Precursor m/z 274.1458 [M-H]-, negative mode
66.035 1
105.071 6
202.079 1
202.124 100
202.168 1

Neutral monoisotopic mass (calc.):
275.1521
Chemical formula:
C16H21NO3
Detected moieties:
carboxylic acid; amide; benzene ring
Connectivity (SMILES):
Cc1ccc(C(=O)N(CCC(=O)O)CC2CC2)cc1C
MS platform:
Orbitrap ID-X
Collision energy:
NCE 30
